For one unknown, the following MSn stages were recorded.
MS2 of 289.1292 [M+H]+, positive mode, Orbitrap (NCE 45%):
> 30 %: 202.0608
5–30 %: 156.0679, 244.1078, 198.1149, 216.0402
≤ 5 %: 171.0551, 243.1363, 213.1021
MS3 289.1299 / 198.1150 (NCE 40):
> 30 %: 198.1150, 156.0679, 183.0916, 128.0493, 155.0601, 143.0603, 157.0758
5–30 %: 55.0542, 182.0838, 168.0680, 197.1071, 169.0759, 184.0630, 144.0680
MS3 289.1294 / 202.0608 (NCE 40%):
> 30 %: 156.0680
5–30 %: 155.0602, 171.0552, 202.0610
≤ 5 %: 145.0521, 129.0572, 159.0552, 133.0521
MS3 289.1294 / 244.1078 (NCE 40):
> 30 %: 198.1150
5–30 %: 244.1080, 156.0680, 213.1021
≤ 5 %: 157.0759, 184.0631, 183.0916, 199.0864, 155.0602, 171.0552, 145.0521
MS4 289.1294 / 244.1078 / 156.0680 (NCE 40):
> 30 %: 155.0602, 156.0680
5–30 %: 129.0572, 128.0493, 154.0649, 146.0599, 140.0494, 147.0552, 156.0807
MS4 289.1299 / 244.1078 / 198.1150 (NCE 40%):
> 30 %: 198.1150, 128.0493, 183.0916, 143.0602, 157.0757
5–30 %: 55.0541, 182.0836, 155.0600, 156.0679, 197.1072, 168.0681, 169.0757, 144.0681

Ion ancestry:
C14H17N4O3+, minus CH3N2O3 gives C13H14N2+
C14H17N4O3+, minus C4H9NO gives C10H8N3O2+
C14H17N4O3+, minus CH3NO gives C13H14N3O2+, minus C3H6NO2 gives C10H8N2+
C14H17N4O3+, minus CH3NO gives C13H14N3O2+, minus NO2 gives C13H14N2+
Which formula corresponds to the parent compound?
C14H16N4O3
Give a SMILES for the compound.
CC(C)(CNc1ccnc2c([N+](=O)[O-])cccc12)C(N)=O
